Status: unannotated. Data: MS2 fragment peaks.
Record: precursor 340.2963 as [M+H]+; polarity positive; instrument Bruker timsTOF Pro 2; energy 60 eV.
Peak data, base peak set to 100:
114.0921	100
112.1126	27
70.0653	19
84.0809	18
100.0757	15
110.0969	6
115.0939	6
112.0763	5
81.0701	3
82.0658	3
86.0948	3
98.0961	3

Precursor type [M+H]+; M(neutral) = 340.2963 - 1.0073 = 339.2890 Da.
My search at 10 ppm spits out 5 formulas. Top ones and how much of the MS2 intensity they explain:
C19H37N3O2 +1.3 ppm, 95%
C17H36F3N3 +8.5 ppm, 0%
C15H33N9 +9.2 ppm, 44%
C14H35F2N7 -9.4 ppm, 0%
Evidence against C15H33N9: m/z 114.0921 is matched only by C6H12NO+ from C19H37N3O2.
Result: C19H37N3O2 explains the most MS/MS signal at +1.3 ppm, RDBE 3.
Interpretation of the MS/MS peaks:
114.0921 C6H12NO+, loss of C13H26N2O
112.1126 C7H14N+, loss of C12H24N2O2
112.0763 C6H10NO+, loss of C13H28N2O
110.0969 C7H12N+, loss of C12H26N2O2
100.0757 C5H10NO+, loss of C14H28N2O; methylene-morpholinium
84.0809 C5H10N+, loss of C14H28N2O2; tetrahydropyridinium (piperidine type)
70.0653 C4H8N+, loss of C15H30N2O2
Our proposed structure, CC(C)C1OCCC1CNC1CCN(CCN2CCOCC2)CC1, matches the formula C19H37N3O2.
